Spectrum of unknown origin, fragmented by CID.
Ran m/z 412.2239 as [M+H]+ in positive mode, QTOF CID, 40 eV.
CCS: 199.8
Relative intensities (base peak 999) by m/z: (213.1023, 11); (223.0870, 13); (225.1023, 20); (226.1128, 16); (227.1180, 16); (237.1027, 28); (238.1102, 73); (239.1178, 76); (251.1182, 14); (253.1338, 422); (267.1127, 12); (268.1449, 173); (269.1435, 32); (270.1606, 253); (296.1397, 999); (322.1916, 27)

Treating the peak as [M+H]+ leaves a neutral of 412.2239 - 1.0073 = 411.2166 Da.
75 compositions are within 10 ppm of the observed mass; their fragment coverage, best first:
C23H29N3O4 +2.0 ppm, 100%
C21H26FN7O -4.0 ppm, 100%
C21H34NO5P -2.0 ppm, 99%
Equal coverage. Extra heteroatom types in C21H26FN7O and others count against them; C23H29N3O4 stands (+2.0 ppm, RDBE 11).
Which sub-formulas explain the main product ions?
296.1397 C17H18N3O2+, loss of C6H12O2
270.1606 C16H20N3O+, loss of C7H10O3
268.1449 C16H18N3O+, loss of C7H12O3
253.1338 C16H17N2O+, loss of C7H13NO3
239.1178 C15H15N2O+, loss of C8H15NO3
Observed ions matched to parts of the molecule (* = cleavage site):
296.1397 *C(=O)N1CCC(c2nccc(-c3ccccc3OC)n2)CC1
270.1606 *N1CCC(c2nccc(-c3ccccc3OC)n2)CC1
268.1449 *N1CCC(c2nccc(-c3ccccc3OC)n2)CC1
253.1338 *CCC(CC*)c1nccc(-c2ccccc2OC)n1
Confirmed: CCOC(=O)C(CC)C(=O)N1CCC(c2nccc(-c3ccccc3OC)n2)CC1 (C23H29N3O4).
